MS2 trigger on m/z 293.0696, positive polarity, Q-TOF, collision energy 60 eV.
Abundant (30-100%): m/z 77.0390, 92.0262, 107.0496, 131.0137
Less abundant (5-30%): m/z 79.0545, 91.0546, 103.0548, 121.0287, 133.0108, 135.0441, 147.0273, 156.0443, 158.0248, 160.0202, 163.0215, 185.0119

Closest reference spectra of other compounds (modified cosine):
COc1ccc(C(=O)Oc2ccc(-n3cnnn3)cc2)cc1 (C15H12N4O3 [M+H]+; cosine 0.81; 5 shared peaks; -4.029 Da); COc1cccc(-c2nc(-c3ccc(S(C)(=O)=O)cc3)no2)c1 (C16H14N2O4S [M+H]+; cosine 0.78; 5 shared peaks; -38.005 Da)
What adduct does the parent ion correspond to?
[M+H]+
Possible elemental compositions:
C11H14ClFN2O4 (-1.0 ppm), C14H13ClN2O3 (+2.9 ppm), C17H9FN2O2 (-8.5 ppm); 60 CHNOPSFCl formulas within 10 ppm
Neutral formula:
C14H13ClN2O3
Identify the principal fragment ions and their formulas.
185.0119 C7H6ClN2O2+, 135.0441 C8H7O2+, 131.0137 C8H3O2+, 121.0287 C7H5O2+, 107.0496 C7H7O+, 91.0546 C7H7+, 79.0545 C6H7+, 77.0390 C6H5+
Elucidated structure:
c1c(NC(=O)c2cccc(OC)c2)cc(Cl)c(=O)n1C
Compound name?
N-(5-chloro-1-methyl-6-oxo-1,6-dihydropyridin-3-yl)-3-methoxybenzamide
